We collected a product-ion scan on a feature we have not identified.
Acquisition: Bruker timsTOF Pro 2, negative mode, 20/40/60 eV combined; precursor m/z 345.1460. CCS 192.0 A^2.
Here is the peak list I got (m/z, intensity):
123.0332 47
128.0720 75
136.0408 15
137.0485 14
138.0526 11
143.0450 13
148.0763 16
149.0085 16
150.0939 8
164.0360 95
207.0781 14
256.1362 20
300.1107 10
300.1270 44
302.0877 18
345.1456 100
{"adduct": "[M-H]-", "neutral_losses": "CH3NO (formamide (or NH3 + CO)) to 300.1270", "formula": "C18H22N2O5", "groups": "amide, methoxy, benzene ring, furan", "smiles": "COc1ccc(OC(C)C)c(NC(=O)C(C)NC(=O)c2ccoc2)c1"}
